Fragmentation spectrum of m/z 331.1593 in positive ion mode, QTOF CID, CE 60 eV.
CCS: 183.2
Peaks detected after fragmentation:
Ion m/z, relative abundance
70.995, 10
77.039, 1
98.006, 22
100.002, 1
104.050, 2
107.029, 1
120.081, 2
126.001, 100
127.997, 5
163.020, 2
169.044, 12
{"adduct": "[M+H]+", "formula": "C17H22N4OS", "smiles": "Cc1ncsc1C(=O)NCCN1CCN(c2ccccc2)CC1"}
